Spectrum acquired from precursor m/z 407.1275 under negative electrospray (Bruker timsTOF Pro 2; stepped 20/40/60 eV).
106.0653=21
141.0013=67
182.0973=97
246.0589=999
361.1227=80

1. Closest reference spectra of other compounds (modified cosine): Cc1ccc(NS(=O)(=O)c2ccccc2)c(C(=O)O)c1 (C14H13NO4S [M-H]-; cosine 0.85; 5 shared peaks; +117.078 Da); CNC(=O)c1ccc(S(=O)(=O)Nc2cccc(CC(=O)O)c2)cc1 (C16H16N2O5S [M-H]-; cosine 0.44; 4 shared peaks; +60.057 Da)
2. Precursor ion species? [M+HCOO]-
3. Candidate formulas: C18H22N2O4S (-2.0 ppm), C18H22ClF3O2 (+9.0 ppm), C11H24F2N4O3S2 (+9.7 ppm); 104 CHNOPSFCl formulas within 10 ppm
4. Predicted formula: C18H22N2O4S
5. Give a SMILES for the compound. O=S(=O)(c1ccccc1)N(CCC(=O)NCCO)c1ccc(C)cc1
